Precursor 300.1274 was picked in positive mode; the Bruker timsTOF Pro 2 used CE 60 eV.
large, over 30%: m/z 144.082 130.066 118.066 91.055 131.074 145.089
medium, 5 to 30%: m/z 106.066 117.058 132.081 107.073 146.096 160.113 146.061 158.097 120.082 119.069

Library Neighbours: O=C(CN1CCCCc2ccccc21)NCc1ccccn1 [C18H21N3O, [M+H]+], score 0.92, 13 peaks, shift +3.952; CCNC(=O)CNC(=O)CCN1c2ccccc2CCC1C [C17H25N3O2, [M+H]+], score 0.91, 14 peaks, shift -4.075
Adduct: [M+H]+
Candidate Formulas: C9H16F3N5O3 (-1.3 ppm), C10H20F2N3O3P (-3.0 ppm), C14H21NO4S (+3.3 ppm), C11H20ClF2N3O2 (-3.6 ppm), C13H24Cl2FNO (-5.9 ppm); 27 CHNOPSFCl formulas within 10 ppm
Formula: C14H21NO4S
Precursor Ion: C14H22NO4S+
Diagnostic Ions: 91.055 = benzyl/tropylium
Groups: ester; sulfone; methoxy; aniline nitrogen; benzene ring
Smiles: c1(NCC(C)CC(=O)OC)ccccc1CS(C)(=O)=O
